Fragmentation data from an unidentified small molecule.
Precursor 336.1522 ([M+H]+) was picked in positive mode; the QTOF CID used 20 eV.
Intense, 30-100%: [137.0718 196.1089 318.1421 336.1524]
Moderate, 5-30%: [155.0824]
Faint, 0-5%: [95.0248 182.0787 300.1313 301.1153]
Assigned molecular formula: C17H19F2N3O2. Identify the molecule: 5-(2,5-difluorophenyl)-1-[1-(propan-2-yl)-1H-imidazole-4-carbonyl]pyrrolidin-3-ol. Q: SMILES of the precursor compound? CC(C)n1cnc(C(=O)N2CC(O)CC2c2cc(F)ccc2F)c1.
